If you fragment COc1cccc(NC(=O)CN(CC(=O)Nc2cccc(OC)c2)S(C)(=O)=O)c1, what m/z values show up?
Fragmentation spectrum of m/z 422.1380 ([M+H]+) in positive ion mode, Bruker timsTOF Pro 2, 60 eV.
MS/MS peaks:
m/z (Th)	77.038	91.055	93.058	106.066	118.065	121.066	123.069	124.076	136.076	146.061	148.070	162.056	163.087	164.071	176.071
Rel. Int.	0.032	0.047	0.058	0.156	0.033	0.059	0.031	0.032	1.000	0.032	0.035	0.101	0.068	0.031	0.044
